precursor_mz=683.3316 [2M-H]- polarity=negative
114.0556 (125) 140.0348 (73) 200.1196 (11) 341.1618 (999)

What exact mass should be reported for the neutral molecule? 342.1692. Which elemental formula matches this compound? C18H22N4O3. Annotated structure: CCc1c(NC(=O)NC2CC(C(=O)O)C2)cnn1-c1ccccc1C. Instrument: Bruker timsTOF Pro 2. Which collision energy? 40 eV. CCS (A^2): 262.7.
